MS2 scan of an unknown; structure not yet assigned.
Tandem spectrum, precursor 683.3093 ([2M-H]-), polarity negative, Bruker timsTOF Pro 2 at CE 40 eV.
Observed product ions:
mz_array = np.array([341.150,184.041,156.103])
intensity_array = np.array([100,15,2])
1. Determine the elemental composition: C19H22N2O4
2. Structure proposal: O=C(O)CCC1CCCN(C(=O)Cn2ccc(=O)c3ccccc32)C1
